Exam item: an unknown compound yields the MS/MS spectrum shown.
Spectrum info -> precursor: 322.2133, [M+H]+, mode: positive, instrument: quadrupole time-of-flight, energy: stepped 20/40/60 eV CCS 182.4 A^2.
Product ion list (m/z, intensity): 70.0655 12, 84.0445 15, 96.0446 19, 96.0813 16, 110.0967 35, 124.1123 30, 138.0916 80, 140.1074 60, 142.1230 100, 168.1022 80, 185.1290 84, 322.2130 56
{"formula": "C17H27N3O3", "smiles": "CC1CC1N1CC(NC(=O)N2CCCC2C2CCCO2)CC1=O"}
